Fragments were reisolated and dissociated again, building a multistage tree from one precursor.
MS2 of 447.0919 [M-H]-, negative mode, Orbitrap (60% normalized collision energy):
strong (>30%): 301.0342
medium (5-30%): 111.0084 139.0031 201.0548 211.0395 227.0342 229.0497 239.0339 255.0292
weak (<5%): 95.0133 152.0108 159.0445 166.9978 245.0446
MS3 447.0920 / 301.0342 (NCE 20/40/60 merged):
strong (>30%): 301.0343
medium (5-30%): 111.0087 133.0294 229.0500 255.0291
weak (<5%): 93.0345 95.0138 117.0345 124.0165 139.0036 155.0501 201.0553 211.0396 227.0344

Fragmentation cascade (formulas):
C21H19O11-, minus C6H10O4 gives C15H9O7-
1. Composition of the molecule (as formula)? C21H20O11
2. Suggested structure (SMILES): CC1OC(Oc2cc(O)c3c(=O)c(O)c(-c4ccc(O)cc4)oc3c2O)C(O)C(O)C1O
3. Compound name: Rhodionin
